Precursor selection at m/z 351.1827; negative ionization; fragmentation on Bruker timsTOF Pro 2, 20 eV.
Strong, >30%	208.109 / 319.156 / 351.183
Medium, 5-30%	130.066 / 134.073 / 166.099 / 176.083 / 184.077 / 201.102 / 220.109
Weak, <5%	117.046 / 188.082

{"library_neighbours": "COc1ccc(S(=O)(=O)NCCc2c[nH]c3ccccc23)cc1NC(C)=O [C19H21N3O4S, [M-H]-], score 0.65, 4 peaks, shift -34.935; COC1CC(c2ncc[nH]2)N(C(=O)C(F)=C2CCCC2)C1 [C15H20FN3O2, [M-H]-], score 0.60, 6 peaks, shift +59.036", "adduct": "[M-H]-", "formula": "C20H24N4O2", "fragments": "319.156 C19H19N4O-; 220.109 C11H14N3O2-; 208.109 C10H14N3O2-; 201.102 C12H13N2O-; 176.083 C9H10N3O-; 166.099 C8H12N3O-; 134.073 C7H8N3-; 130.066 C9H8N-", "rdbe": "11", "smiles": "O(C)C1CC(c2ncc[nH]2)N(C(=O)CCc2c[nH]c3c(C)cccc23)C1"}
